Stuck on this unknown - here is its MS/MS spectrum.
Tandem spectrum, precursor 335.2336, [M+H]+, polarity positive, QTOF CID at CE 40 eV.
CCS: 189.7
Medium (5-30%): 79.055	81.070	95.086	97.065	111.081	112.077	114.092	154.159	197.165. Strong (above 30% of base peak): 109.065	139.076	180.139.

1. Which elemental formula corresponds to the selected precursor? C19H31N2O3+
2. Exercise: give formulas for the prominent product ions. 180.139 C11H18NO+; 154.159 C10H20N+; 139.076 C8H11O2+; 109.065 C7H9O+; 97.065 C6H9O+; 95.086 C7H11+; 81.070 C6H9+; 79.055 C6H7+
3. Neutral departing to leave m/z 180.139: C8H13NO2
4. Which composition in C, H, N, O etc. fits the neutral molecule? C19H30N2O3
5. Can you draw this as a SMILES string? COCC(NC(=O)N1CCC(C2CCCC2)CC1)c1ccc(C)o1
6. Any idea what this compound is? 4-cyclopentyl-N-[2-methoxy-1-(5-methylfuran-2-yl)ethyl]piperidine-1-carboxamide
